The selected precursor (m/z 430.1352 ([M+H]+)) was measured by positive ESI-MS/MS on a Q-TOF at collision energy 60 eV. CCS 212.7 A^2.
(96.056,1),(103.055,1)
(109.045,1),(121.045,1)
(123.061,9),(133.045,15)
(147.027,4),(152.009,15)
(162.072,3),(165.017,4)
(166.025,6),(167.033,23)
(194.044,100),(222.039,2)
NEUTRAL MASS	429.1271
FORMULA	C20H20FN5O3S
SMILES	Cc1sc(=O)n(CC(=O)Nc2cnn(CC(=O)NC3CC3)c2)c1-c1ccc(F)cc1
